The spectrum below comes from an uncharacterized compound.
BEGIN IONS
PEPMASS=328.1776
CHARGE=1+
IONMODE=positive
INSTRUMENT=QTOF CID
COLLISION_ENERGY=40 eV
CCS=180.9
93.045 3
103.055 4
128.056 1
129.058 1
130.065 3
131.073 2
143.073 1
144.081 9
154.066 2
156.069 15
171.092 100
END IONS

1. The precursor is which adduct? [M+H]+
2. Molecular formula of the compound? C17H21N5O2
3. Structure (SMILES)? CCN1CN(C(=O)NC(C)c2ccccc2-n2cccn2)CC1=O
